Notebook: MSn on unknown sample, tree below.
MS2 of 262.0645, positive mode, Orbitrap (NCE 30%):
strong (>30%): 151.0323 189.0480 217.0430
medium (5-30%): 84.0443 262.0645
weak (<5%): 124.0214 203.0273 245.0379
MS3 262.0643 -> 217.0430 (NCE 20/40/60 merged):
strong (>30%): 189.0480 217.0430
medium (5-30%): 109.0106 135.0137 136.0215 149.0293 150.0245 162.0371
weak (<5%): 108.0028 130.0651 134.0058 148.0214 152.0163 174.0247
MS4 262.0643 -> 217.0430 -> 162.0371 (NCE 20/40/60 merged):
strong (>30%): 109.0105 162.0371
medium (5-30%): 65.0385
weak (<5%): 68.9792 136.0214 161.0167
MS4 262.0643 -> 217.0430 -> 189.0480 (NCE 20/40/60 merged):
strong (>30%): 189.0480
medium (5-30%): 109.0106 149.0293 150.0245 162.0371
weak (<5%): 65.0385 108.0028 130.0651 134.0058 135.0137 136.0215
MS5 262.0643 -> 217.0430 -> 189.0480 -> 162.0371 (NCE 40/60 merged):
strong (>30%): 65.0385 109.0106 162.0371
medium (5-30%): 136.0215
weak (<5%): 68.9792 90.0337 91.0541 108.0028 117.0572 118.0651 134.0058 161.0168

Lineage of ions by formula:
C12H12N3O2S+ -(CH3NO)-> C11H9N2OS+ -(C2HNO)-> C9H8NS+
C12H12N3O2S+ -(CH3NO)-> C11H9N2OS+ -(CO)-> C10H9N2S+ -(CHN)-> C9H8NS+
- What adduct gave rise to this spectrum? [M+H]+
- What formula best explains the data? C12H11N3O2S
- Best-matching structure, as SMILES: O=C1CCC(Nc2nc3ccccc3s2)C(=O)N1
